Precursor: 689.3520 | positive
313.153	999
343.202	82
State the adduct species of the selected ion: [2M+H]+
How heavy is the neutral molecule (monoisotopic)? 344.1736
What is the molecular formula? C19H24N2O4
Annotated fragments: 313.153 C18H21N2O3+
Sum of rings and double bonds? 9
Give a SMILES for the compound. CCC(CC)(CNC(=O)c1cccc(NC(=O)c2ccco2)c1)OC
Which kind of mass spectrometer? Bruker timsTOF Pro 2
Energy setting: 40 eV
Collision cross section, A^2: 252.1
